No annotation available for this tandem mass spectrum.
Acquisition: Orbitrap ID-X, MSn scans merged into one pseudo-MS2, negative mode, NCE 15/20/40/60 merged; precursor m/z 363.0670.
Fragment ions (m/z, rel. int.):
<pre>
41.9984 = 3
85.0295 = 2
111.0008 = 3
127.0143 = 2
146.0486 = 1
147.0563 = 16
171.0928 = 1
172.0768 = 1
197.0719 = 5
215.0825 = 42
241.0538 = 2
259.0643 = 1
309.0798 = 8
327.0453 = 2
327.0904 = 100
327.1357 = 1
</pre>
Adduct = [M+Cl]-
Formula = C18H17ClN2O2
Smiles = C1(C(=O)Nc2cccc(NC(=O)c3cccc(Cl)c3)c2C)CC1
